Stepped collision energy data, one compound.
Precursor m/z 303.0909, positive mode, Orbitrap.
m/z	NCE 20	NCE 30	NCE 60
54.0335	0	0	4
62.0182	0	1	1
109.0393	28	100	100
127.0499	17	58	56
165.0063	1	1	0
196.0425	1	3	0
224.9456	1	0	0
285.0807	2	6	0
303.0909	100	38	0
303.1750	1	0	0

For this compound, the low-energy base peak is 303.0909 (C14H15N4O2S+) and the high-energy base peak is 109.0393 (C5H5N2O+).
- Adduct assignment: [M+H]+
- Best-fit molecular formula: C14H14N4O2S
- Structure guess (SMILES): COc1ccc(C)c2sc(NC(=O)c3ccn(C)n3)nc12
